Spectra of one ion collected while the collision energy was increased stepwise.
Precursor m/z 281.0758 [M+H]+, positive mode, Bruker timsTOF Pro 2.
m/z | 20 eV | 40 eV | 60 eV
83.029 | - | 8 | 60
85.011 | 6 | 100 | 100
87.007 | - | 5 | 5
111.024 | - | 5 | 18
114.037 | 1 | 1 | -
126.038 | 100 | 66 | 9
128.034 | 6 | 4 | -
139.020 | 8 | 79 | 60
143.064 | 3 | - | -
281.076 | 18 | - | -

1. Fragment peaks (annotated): 139.020 C7H4FO2+, 126.038 C6H8NS+, 111.024 C6H4FO+, 83.029 C5H4F+
2. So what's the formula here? C13H13FN2O2S
3. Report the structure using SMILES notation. Cc1nc(CNC(=O)c2ccc(O)cc2F)c(C)s1
